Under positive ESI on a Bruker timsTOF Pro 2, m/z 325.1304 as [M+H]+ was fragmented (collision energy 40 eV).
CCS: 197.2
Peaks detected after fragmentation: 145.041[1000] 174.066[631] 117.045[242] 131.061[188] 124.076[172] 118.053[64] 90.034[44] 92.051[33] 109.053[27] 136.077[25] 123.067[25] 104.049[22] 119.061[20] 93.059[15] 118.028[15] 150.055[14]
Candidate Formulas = C17H16N4O3 (+2.7 ppm), C14H20ClF3N2O (+4.6 ppm), C14H22F2O4S (+7.5 ppm); 48 CHNOPSFCl formulas within 10 ppm
Formula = C17H16N4O3
Smiles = COc1cccc(NC(=O)CNC(=O)c2ccc3[nH]ncc3c2)c1
